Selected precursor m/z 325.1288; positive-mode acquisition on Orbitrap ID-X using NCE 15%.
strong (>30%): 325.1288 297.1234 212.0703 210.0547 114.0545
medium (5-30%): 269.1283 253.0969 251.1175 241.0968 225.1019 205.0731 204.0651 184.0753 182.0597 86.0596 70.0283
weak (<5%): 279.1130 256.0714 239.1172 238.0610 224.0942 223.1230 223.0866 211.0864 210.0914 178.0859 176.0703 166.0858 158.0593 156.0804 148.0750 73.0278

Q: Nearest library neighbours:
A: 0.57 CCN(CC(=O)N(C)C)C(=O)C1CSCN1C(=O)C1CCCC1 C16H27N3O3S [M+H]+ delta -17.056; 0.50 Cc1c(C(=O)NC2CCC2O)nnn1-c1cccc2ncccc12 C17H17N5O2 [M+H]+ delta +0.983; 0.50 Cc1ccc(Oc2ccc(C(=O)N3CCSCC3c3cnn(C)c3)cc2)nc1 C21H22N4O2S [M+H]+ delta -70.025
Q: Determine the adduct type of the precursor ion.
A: [M+H]+
Q: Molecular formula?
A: C17H16N4O3
Q: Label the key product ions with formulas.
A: 114.0545 C5H8NO2+; 86.0596 C4H8NO+; 70.0283 C3H4NO+
Q: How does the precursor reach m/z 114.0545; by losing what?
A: C12H9N3O
Q: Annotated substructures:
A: amide, benzene ring, morpholine, furan
Q: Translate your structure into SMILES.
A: C1COCCN1C(=O)c1nnn(-c2ccccc2)c1-c1ccco1
